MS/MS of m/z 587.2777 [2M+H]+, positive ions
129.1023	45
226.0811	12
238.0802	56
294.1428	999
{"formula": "C12H18F3N3O2", "fragments": "294.1428 C12H19F3N3O2+, 238.0802 C8H11F3N3O2+, 129.1023 C6H13N2O+", "smiles": "C1C(NC(=O)NCC=C(C)C)CC(=O)N1CC(F)(F)F", "instrument": "Bruker timsTOF Pro 2", "collision_energy": "20 eV", "ccs": "229.6"}
